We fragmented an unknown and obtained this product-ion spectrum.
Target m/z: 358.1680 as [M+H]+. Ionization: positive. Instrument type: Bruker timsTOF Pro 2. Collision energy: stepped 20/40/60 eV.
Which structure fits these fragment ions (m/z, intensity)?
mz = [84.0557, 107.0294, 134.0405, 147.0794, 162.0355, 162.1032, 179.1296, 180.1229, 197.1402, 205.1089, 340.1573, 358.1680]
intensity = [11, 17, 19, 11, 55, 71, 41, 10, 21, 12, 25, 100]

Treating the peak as [M+H]+ leaves a neutral of 358.1680 - 1.0073 = 357.1607 Da.
The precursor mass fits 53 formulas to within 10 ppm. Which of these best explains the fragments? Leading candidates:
C15H21F2N5O3 -1.5 ppm, 88%
C18H20FN5O2 +1.7 ppm, 96%
C13H21ClFN9 +4.1 ppm, 81%
C21H19N5O +4.9 ppm, 65%
C15H24FN5O2S -7.7 ppm, 88%
Assigned: C18H20FN5O2; ppm error +1.7; rings + double bonds 11.
Formulas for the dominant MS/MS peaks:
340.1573 C18H19FN5O+, loss of water (H2O)
205.1089 C10H13N4O+, loss of C8H8FNO
197.1402 C9H17N4O+, loss of C9H4FNO
179.1296 C9H15N4+, loss of C9H6FNO2
162.0355 C9H5FNO+, loss of C9H16N4O
134.0405 C8H5FN+, loss of C10H16N4O2
84.0557 C3H6N3+, loss of C15H15FN2O2
Observed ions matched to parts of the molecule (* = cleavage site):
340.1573 *C1CC(c2nncn2C)CC1CNC(=O)c1cc2c(F)cccc2[nH]1
205.1089 *C(=O)NCC1CC(c2nncn2C)CC1*
197.1402 *NCC1CC(c2nncn2C)CC1O
179.1296 *NCC1CC(c2nncn2C)CC1*
Verdict: Cn1cnnc1C1CC(O)C(CNC(=O)c2cc3c(F)cccc3[nH]2)C1 (formula C18H20FN5O2).
